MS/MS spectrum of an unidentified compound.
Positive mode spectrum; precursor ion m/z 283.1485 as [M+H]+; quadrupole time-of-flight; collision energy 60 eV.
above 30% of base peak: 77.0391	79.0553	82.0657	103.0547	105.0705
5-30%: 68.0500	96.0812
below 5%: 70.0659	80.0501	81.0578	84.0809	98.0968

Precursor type [M+H]+; M(neutral) = 283.1485 - 1.0073 = 282.1412 Da.
formula_candidates=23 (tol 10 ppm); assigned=C14H22N2O2S; error=+3.6 ppm; rdbe=5
Main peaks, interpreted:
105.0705 C8H9+, loss of C6H14N2O2S
103.0547 C8H7+, loss of C6H16N2O2S
82.0657 C5H8N+, loss of C9H15NO2S
79.0553 C6H7+, loss of C8H16N2O2S
77.0391 C6H5+, loss of C8H18N2O2S; phenyl
Output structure CNCC1CCN(S(=O)(=O)c2cc(C)ccc2C)C1, formula C14H22N2O2S.
